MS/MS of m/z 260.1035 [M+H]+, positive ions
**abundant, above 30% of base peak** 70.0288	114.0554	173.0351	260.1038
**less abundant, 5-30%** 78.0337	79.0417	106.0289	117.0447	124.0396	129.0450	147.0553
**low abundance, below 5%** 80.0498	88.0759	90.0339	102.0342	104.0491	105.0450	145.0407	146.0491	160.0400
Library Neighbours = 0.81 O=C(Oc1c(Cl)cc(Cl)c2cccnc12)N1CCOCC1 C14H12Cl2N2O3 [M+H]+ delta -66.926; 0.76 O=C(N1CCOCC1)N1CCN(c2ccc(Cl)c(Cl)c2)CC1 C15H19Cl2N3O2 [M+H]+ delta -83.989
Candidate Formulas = C6H19ClN5O2P (-1.0 ppm), C13H13N3O3 (+2.1 ppm), C8H14ClN7O (+5.4 ppm), C8H19FNO5P (-8.7 ppm); 21 CHNOPSFCl formulas within 10 ppm
Formula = C13H13N3O3
Smiles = c1(-c2cccnc2)cc(C(=O)N2CCOCC2)no1
Instrument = Bruker timsTOF Pro 2
Collision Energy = stepped 20/40/60 eV
Ccs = 167.8
